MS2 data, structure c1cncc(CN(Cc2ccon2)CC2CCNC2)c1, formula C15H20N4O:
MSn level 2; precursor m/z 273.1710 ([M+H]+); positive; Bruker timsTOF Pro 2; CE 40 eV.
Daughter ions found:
tall: 92.0498, 94.0655. medium: 70.0658, 82.0653, 84.0809, 96.0810, 135.0924. short: 65.0390, 80.0497, 111.0557, 151.0874, 202.0987.
Collision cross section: 161.8
